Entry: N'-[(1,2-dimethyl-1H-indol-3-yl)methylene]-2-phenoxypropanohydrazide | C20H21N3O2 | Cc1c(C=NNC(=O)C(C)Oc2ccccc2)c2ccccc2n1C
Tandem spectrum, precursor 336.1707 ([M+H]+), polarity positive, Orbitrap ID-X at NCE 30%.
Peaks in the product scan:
M/Z & Intensity (%) & assignment \\
336.1707 & 13 & C20H22N3O2+ \\
243.1366 & 7 &  \\
242.1289 & 16 & C14H16N3O+ \\
214.1340 & 100 & C13H16N3+ \\
212.1073 & 3 &  \\
199.1231 & 8 &  \\
188.1181 & 5 & C11H14N3+ \\
187.1105 & 8 & C11H13N3+ \\
172.0997 & 10 & C11H12N2+ \\
171.0917 & 47 & C11H11N2+ \\
170.0838 & 8 & C11H10N2+ \\
146.0964 & 2 & C10H12N+ \\
145.0886 & 5 & C10H11N+ \\
121.0647 & 3 & C8H9O+ \\
